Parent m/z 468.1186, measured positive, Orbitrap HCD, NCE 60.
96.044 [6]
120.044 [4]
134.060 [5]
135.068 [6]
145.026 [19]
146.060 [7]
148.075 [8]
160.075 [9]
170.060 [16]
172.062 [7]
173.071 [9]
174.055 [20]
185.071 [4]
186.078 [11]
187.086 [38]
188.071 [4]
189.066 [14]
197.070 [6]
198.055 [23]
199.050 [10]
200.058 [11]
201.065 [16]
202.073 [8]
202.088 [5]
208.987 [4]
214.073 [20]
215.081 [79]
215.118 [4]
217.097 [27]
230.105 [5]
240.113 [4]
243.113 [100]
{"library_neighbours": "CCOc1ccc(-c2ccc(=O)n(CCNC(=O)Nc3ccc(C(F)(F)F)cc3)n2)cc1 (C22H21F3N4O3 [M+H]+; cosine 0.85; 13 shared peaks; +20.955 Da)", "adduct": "[M+H]+", "candidate_formulas": "C17H27FN3O5PS2 (-0.1 ppm), C17H24F6NO3PS (-1.2 ppm), C21H20F3N3O4S (-2.9 ppm); 165 CHNOPSFCl formulas within 5 ppm", "formula": "C21H20F3N3O4S", "fragments": "243.113 C14H15N2O2+, 217.097 C12H13N2O2+, 215.081 C12H11N2O2+, 214.073 C12H10N2O2+, 187.086 C11H11N2O+", "groups": "sulfonamide; benzene ring; trifluoromethyl", "smiles": "c1cccc(C(F)(F)F)c1S(=O)(=O)NCCn1nc(-c2ccc(OCC)cc2)ccc1=O"}
